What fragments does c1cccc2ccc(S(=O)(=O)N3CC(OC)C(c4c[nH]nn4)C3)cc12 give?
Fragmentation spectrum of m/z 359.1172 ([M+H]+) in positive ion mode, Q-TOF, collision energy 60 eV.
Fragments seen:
above 30% of base peak: 127.055
5-30%: 107.061, 80.050
below 5%: 126.047, 155.061, 77.039
